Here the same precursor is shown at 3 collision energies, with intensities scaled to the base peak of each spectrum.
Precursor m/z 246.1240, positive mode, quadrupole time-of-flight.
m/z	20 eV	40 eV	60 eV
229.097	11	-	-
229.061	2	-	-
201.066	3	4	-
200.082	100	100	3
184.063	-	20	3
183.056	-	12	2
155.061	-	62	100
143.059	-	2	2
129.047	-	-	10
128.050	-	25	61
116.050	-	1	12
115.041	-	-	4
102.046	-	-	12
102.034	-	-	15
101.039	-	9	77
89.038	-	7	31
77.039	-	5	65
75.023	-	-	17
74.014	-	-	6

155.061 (C10H7N2+) becomes the base peak at high energy, while 200.082 (C11H10N3O+) holds that role at low energy.
adduct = [M+H]+
formula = C13H15N3O2
smiles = CCOC(=O)c1ccn(-c2cccc(CN)c2)n1
